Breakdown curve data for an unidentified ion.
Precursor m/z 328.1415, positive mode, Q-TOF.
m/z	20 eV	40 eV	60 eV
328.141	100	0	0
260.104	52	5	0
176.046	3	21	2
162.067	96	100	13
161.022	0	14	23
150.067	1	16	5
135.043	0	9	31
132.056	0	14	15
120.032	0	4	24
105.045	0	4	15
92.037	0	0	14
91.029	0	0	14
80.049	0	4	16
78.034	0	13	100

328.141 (C16H18N5O3+) dominates at low energy and 78.034 (C5H4N+) at high energy.
Question: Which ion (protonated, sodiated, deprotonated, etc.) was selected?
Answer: [M+H]+
Question: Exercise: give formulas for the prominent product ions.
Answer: 260.104 C13H14N3O3+, 176.046 C8H6N3O2+, 162.067 C8H8N3O+, 150.067 C7H8N3O+, 132.056 C7H6N3+, 105.045 C6H5N2+, 92.037 C5H4N2+, 91.029 C5H3N2+
Question: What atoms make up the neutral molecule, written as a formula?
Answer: C16H17N5O3
Question: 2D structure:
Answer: COc1ncccc1-c1noc(C2OCCC2Cn2ccnc2)n1
